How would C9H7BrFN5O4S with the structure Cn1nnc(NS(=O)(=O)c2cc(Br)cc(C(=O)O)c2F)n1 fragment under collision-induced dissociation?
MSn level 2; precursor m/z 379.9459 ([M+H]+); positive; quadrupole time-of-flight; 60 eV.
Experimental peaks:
93.0132:0.045 "C6H2F+"
100.0181:0.047
156.9289:0.458
160.9401:0.075
171.9323:0.365 "C6H2BrF+"
176.9347:0.056
184.9245:0.853
199.9275:0.479
200.9357:0.225
280.8922:1.000 "C7H3BrFO4S+"
CCS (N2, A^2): 175.4
